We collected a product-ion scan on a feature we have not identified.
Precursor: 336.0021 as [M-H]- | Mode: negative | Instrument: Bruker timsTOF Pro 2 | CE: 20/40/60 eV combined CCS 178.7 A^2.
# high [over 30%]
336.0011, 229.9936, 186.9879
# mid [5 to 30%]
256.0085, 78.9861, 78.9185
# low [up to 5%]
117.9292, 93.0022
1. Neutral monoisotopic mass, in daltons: 337.0096
2. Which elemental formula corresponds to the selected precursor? C10H15BrN3O3S-
3. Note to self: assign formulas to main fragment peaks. 229.9936 C7H9BrN3O-, 186.9879 C6H8BrN2-, 78.9185 Br-
4. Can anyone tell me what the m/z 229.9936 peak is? C7H9BrN3O-
5. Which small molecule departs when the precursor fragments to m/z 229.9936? C3H6O2S
6. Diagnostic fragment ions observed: 78.9185 = bromide
7. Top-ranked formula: C10H16BrN3O3S
8. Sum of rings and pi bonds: 4
9. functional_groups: amide, pyrazole, aryl bromide
10. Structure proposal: CC(C)c1n[nH]c(C(=O)NCCS(C)(=O)=O)c1Br
